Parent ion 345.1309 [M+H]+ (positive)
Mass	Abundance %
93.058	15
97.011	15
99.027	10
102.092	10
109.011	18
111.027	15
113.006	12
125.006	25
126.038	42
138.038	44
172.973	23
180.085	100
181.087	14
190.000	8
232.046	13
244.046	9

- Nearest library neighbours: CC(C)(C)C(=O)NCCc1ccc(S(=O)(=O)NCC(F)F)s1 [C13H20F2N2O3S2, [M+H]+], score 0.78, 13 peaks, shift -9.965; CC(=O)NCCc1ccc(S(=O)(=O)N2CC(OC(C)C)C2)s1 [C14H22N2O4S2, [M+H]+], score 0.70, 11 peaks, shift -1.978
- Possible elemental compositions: C23H20OS (+0.4 ppm), C15H22ClFN4S (-0.4 ppm), C15H24N2O3S2 (+2.3 ppm), C13H29O4PS2 (-2.5 ppm), C20H18F2O3 (+3.6 ppm); 78 CHNOPSFCl formulas within 10 ppm
- Which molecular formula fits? C15H24N2O3S2
- Top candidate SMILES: c1(CCNC(=O)C(C)(C)C)ccc(S(=O)(=O)N2CC(C)C2)s1
- Instrument: Bruker timsTOF Pro 2
- Energy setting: 40 eV
- CCS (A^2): 170.8
